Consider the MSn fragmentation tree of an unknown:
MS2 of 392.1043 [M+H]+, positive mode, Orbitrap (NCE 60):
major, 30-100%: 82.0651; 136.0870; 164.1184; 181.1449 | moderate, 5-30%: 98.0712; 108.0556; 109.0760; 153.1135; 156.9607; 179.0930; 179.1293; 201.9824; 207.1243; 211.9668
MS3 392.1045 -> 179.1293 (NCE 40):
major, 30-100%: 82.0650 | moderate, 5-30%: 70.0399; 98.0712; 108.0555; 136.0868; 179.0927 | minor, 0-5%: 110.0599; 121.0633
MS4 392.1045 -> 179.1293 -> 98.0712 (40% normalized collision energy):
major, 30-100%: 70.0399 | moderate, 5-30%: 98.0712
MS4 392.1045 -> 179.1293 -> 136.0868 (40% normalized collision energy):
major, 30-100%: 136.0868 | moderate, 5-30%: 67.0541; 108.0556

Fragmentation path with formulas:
C18H20Cl2N5O+ -(C9H5Cl2NO)-> C9H15N4+ -(C5H7N)-> C4H8N3+
C18H20Cl2N5O+ -(C9H5Cl2NO)-> C9H15N4+ -(C2H5N)-> C7H10N3+
formula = C18H19Cl2N5O
smiles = c1nnc(C2CCN(C(=O)c3cc4c(Cl)c(Cl)ccc4[nH]3)CC2)n1CC
name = 4,5-dichloro-2-[4-(4-ethyl-4H-1,2,4-triazol-3-yl)piperidine-1-carbonyl]-1H-indole
